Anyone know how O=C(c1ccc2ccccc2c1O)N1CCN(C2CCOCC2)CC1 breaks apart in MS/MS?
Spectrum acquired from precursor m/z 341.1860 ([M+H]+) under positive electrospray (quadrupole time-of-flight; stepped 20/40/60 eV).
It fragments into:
87.092 58 C4H11N2+
99.092 75 C5H11N2+
115.055 168 C9H7+
143.050 126 C10H7O+
171.044 382 C11H7O2+
171.150 999 C9H19N2O+
341.186 82 C20H25N2O3+
Ion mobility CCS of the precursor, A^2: 187.8
